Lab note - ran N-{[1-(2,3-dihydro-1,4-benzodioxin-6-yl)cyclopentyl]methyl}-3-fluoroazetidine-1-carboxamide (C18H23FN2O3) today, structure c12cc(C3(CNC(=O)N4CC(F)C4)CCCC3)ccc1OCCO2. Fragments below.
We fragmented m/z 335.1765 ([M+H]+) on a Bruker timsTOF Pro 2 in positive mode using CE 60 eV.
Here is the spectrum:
76.056	11
77.039	25
81.070	7
91.055	9
93.070	8
102.035	6
103.055	8
105.034	13
121.065	18
123.044	38
131.050	8
149.060	100
Collision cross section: 177.9
